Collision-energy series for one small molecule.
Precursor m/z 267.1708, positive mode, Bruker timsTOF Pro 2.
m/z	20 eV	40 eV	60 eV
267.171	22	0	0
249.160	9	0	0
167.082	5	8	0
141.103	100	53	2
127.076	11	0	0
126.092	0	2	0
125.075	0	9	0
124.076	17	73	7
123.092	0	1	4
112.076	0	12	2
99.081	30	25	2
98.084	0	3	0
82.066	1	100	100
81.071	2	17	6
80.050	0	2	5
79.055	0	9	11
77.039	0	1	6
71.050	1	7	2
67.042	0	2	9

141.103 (C7H13N2O+) dominates at low energy and 82.066 (C5H8N+) at high energy.
ADDUCT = [M+H]+
FRAGMENTS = 141.103 C7H13N2O+, 127.076 C7H11O2+, 124.076 C7H10NO+, 112.076 C6H10NO+, 99.081 C6H11O+, 82.066 C5H8N+, 81.071 C6H9+, 79.055 C6H7+
FORMULA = C14H22N2O3
SMILES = Cc1noc(C)c1CCNC(=O)C1CCCOC1C
NAME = N-[2-(3,5-dimethyl-1,2-oxazol-4-yl)ethyl]-2-methyloxane-3-carboxamide
